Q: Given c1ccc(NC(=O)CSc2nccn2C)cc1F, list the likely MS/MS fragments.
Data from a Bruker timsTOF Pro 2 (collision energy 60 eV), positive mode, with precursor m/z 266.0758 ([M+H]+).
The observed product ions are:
[
71.9903(98)
82.0525(99)
83.0604(100)
95.0294(47)
95.0606(86)
113.0173(49)
114.0249(57)
127.0332(49)
]
